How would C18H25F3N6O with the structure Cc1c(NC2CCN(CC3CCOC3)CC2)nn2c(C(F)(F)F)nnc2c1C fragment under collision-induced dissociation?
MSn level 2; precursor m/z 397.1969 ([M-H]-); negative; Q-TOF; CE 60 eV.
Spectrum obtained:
# Major (30-100%)
188.044
# Moderate (5-30%)
173.021,213.039 [C8H4F3N4-],214.047,215.055 [C8H6F3N4-],256.081 [C10H9F3N5-]
# Minor (0-5%)
68.995 [CF3-],120.026,145.052 [C7H5N4-],160.012,200.032,230.064 [C8H7F3N5-]
Collision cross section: 198.7
